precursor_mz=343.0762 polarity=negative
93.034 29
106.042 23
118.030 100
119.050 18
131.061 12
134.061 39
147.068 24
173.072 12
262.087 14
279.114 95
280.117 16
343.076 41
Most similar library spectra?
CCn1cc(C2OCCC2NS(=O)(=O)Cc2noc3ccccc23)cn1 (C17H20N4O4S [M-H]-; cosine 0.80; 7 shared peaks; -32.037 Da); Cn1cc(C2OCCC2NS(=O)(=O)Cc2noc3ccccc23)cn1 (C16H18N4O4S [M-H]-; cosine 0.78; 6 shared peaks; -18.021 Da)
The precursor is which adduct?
[M-H]-
What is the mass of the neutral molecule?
344.0831
Formula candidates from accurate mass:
C17H16N2O4S (+1.2 ppm), C10H13F5N6S (-2.3 ppm), C10H19ClFN4O4P (+5.3 ppm), C18H17O5P (+6.2 ppm); 100 CHNOPSFCl formulas within 10 ppm
State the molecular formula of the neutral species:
C17H16N2O4S
Note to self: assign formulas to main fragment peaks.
134.061 C8H8NO-; 119.050 C8H7O-; 118.030 C7H4NO-; 106.042 C7H6O-; 93.034 C6H5O-
Predicted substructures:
sulfonamide, benzene ring
Give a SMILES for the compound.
O=S(=O)(Cc1noc2ccccc12)NC1COc2ccccc2C1
Instrument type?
Bruker timsTOF Pro 2
Which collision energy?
20/40/60 eV combined
Collision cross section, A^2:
188.5
